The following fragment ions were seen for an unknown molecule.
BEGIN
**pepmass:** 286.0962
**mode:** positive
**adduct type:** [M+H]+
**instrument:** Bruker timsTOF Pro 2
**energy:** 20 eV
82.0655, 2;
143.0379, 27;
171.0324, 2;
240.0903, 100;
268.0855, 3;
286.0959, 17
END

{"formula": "C12H16ClN3O3", "smiles": "Cc1nn(CC(=O)NC2(C(=O)O)CCC2)c(C)c1Cl"}
